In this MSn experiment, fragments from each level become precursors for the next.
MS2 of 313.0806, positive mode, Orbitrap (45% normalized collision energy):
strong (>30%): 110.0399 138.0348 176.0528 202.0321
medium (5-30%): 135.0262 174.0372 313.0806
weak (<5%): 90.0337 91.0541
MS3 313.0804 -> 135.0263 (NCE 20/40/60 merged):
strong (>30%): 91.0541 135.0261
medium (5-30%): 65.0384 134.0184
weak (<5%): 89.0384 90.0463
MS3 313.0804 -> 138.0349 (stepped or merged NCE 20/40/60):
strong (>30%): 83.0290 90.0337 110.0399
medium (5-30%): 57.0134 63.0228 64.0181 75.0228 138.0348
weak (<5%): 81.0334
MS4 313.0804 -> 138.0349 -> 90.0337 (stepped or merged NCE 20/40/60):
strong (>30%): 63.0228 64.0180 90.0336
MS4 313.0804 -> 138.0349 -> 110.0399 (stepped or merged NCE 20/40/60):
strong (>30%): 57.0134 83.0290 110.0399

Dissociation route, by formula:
C17H14FN2OS+ -(C10H9NS)-> C7H5FNO+ -(CHFO)-> C6H4N+
C17H14FN2OS+ -(C10H9NS)-> C7H5FNO+ -(CO)-> C6H5FN+
ADDUCT	[M+H]+
FORMULA	C17H13FN2OS
SMILES	Cc1nc(-c2ccc(C(=O)Nc3ccccc3F)cc2)cs1
